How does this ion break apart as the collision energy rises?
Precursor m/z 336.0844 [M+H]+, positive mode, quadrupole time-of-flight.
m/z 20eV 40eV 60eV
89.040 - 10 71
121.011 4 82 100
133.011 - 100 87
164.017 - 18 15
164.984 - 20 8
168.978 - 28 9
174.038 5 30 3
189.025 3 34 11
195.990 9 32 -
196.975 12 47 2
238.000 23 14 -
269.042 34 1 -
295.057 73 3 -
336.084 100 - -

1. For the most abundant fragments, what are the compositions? 295.057 C13H15N2O2S2+, 269.042 C11H13N2O2S2+, 238.000 C10H8NO2S2+, 195.990 C8H6NOS2+, 174.038 C10H8NS+
2. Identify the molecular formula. C15H17N3O2S2
3. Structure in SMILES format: Cc1nc(S(=O)(=O)N(C)C(C)CC#N)c(-c2ccccc2)s1
